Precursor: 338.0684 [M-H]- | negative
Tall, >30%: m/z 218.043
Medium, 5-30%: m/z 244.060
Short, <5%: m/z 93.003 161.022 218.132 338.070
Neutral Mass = 339.0752
Formula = C13H16F3NO4S
Precursor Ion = C13H15F3NO4S-
Smiles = O=S(=O)(CC)CCN(C)C(=O)c1ccc(C(F)(F)F)cc1O
Instrument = Bruker timsTOF Pro 2
Collision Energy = 20 eV
Ccs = 167.6
